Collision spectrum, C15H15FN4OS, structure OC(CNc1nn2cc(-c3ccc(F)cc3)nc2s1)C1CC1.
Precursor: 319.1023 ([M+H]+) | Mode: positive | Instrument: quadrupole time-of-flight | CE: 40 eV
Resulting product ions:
80.050 3 C5H6N+
122.041 4
135.048 100
139.002 5
166.013 46
193.024 47
194.031 94
202.078 7
219.040 6
247.046 12 C11H8FN4S+
260.053 3
301.092 8 C15H14FN4S+
